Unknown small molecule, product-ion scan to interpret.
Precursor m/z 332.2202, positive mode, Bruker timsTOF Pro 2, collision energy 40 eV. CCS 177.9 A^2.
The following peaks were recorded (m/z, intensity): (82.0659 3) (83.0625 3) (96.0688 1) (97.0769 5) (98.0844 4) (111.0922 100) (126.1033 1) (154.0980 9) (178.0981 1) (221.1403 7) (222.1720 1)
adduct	[M+H]+
formula	C16H25N7O
groups	tertiary amine, piperazine
smiles	CCc1nnc(CN2CCN(C)C(c3nc(C4CC4)no3)C2)n1C
name	2-(3-cyclopropyl-1,2,4-oxadiazol-5-yl)-4-[(5-ethyl-4-methyl-4H-1,2,4-triazol-3-yl)methyl]-1-methylpiperazine
